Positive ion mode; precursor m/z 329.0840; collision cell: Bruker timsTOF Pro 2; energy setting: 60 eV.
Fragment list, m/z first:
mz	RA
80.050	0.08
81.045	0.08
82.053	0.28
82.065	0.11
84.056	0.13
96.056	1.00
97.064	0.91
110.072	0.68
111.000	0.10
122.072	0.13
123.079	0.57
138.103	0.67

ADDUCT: [M+H]+
FORMULA: C13H17ClN4O2S
NAME: 4-chloro-N-[2-methyl-1-(5-methyl-4H-1,2,4-triazol-3-yl)propyl]benzene-1-sulfonamide
SMILES: Cc1nnc(C(NS(=O)(=O)c2ccc(Cl)cc2)C(C)C)[nH]1
